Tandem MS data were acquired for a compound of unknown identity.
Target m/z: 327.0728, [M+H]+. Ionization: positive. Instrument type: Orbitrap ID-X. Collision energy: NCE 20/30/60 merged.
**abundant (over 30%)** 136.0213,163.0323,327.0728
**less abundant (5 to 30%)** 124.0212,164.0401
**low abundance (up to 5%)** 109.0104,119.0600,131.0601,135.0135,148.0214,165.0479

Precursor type [M+H]+; M(neutral) = 327.0728 - 1.0073 = 326.0655 Da.
Considering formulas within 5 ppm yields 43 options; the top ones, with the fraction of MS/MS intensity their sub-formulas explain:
C16H14N4S2 -1.4 ppm, 100%
C10H13F3N4O3S -1.6 ppm, 100%
C18H15ClN2S +3.3 ppm, 100%
Coverage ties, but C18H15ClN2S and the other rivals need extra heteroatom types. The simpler C16H14N4S2 is right (-1.4 ppm; RDBE 12).
What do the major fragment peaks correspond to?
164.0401 C8H8N2S+, loss of C8H7N2S
163.0323 C8H7N2S+, loss of C8H8N2S
136.0213 C7H6NS+, loss of C9H9N3S
109.0104 C6H5S+, loss of C10H10N4S
Our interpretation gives 3-[2-(2H-1,4-benzothiazin-3-yl)hydrazino]-2H-1,4-benzothiazine (C16H14N4S2): c1cccc2c1SCC(NNC1=Nc3ccccc3SC1)=N2
